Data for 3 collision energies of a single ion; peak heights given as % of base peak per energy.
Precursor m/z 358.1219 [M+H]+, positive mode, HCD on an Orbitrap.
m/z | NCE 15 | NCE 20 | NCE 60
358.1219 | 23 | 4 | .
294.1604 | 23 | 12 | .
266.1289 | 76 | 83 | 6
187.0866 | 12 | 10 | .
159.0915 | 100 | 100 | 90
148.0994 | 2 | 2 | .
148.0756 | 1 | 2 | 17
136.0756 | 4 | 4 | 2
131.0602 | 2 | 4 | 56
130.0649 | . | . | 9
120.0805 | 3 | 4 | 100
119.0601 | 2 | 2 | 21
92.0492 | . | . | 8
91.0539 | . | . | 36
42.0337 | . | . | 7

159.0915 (C10H11N2+) dominates at low energy and 120.0805 (C8H10N+) at high energy.
1. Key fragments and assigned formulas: 294.1604 C18H20N3O+; 266.1289 C16H16N3O+; 187.0866 C11H11N2O+; 159.0915 C10H11N2+; 148.0756 C9H10NO+; 131.0602 C8H7N2+; 120.0805 C8H10N+; 119.0601 C7H7N2+
2. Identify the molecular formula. C18H19N3O3S
3. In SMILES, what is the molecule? CN(C(=O)CN1c2ccccc2N(C2CC2)S1(=O)=O)c1ccccc1
4. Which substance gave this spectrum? 2-(3-cyclopropyl-2,2-dioxo-1,3-dihydro-2lambda6,1,3-benzothiadiazol-1-yl)-N-methyl-N-phenylacetamide
